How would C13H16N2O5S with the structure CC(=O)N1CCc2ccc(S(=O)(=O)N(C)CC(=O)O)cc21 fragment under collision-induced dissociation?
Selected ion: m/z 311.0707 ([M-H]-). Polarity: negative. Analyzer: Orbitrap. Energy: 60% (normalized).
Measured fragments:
mz = { 41.0027, 63.9617, 64.9696, 93.9959, 116.0496, 118.0654, 134.0602, 160.0757, 176.0705, 183.0114, 211.0532, 224.0373 };
RelativeIntensity = { 8, 13, 8, 2, 2, 16, 3, 100, 3, 19, 5, 8 };
